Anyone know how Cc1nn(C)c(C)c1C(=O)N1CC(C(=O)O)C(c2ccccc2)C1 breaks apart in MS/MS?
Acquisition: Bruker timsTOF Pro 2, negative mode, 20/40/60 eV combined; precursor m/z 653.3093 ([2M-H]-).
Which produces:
big peaks, over 30% at m/z 326.151 [C18H20N3O3-].
mid-size peaks, 5 to 30% at m/z 117.071 [C9H9-]	152.082 [C7H10N3O-].
CCS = 253.6
